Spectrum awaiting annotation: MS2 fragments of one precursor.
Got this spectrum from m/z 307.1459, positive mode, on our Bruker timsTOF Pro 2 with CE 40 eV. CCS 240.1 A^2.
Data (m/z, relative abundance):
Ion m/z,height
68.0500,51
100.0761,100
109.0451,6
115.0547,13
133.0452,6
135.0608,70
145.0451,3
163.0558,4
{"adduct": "[M+H]+", "formula": "C16H19FN2O3", "smiles": "COC1CC(C(N)=O)N(C(=O)CC=Cc2ccc(F)cc2)C1"}
